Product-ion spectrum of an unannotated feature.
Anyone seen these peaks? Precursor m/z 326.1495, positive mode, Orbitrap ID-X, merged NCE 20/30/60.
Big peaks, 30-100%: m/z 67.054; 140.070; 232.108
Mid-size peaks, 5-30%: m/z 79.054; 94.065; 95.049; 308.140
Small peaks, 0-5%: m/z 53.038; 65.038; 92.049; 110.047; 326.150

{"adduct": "[M+H]+", "formula": "C18H19N3O3", "smiles": "COc1cccc(Cn2cccc(NC(=O)C3CC=CC3)c2=O)n1"}
